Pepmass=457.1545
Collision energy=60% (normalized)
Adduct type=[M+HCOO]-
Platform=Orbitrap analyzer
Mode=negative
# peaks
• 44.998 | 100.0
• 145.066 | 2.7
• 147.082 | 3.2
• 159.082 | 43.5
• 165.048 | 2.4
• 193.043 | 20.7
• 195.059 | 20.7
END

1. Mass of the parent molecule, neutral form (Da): 412.1554
2. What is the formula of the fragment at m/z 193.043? C11H10ClO-
3. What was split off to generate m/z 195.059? C13H14N2O4
4. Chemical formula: C23H25ClN2O3
5. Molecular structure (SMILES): CN1C(=O)CCc2cc(C(=O)NCC3(c4ccc(Cl)cc4)CCOCC3)ccc21
